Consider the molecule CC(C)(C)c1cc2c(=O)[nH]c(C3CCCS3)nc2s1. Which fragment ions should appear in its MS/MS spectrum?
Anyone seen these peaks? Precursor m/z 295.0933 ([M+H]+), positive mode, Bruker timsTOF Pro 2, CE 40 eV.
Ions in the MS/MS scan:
M/Z	I(rel) [%]
87.0270	21
205.0437	19
231.0593	31
233.0749	40
245.0755	36
246.0827	100
261.1061	93
295.0943	45
Collision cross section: 171.7
